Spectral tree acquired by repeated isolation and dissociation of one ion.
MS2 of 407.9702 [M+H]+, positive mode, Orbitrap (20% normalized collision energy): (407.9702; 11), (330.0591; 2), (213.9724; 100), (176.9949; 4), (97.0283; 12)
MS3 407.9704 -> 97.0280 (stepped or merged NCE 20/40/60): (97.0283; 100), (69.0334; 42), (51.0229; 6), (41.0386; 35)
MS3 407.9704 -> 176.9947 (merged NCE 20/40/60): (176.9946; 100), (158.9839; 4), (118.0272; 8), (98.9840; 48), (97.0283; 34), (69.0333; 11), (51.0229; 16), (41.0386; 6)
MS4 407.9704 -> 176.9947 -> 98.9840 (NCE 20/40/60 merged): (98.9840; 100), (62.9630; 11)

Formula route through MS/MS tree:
C10H12BrN5O6P+ -(C5H7BrN5O4P)-> C5H5O2+
C10H12BrN5O6P+ -(C5H6BrN5O)-> C5H6O5P+ -(C5H2O)-> H4O4P+
Question: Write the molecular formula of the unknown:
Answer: C10H11BrN5O6P
Question: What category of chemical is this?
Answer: Nucleosides, nucleotides, and analogues > Purine nucleotides > Cyclic purine nucleotides
Question: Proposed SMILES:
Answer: Nc1ncnc2c1nc(Br)n2C1OC2COP(=O)(O)OC2C1O
Question: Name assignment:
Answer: 8-Br-cAMP
